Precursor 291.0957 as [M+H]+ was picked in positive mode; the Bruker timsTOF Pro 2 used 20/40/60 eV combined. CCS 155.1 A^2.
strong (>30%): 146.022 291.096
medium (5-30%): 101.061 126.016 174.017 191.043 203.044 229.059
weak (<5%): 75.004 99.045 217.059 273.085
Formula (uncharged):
C12H13F3N2O3
Any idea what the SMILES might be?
c1cnc(C(=O)NCC2COCCO2)c(C(F)(F)F)c1
